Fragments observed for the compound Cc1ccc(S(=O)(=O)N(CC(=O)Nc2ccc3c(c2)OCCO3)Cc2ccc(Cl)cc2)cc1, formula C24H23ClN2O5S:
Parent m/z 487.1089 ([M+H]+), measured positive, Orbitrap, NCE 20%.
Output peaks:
strong, 30-100%: 125.015, 276.079, 286.063 | medium, 5-30%: 155.016, 164.070, 184.043, 315.090, 329.069, 332.092, 375.101, 487.108 | weak, 0-5%: 154.041, 205.061, 308.051, 362.093
